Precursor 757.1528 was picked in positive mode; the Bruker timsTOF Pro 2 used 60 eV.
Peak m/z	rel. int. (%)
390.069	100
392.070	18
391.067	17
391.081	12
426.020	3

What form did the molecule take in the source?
[2M+Na]+
Mass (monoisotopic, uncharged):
367.0813
What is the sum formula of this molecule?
C19H17N3OS2
